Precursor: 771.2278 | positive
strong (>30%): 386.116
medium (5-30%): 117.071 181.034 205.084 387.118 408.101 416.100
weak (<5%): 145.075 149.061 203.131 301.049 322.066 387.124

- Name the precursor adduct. [2M+H]+
- Based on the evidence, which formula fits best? C19H19N3O4S
- Fragment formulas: 145.075 C9H9N2+; 117.071 C9H9+
- Present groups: sulfonamide, benzene ring
- What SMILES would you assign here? C1CCc2ccc(S(=O)(=O)Nc3nnc(-c4ccc(OCC)cc4)o3)cc21
- Which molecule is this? N-[5-(4-ethoxyphenyl)-1,3,4-oxadiazol-2-yl]-2,3-dihydro-1H-indene-5-sulfonamide
- Instrument: Bruker timsTOF Pro 2
- Collision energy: stepped 20/40/60 eV
- Collision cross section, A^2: 280.7
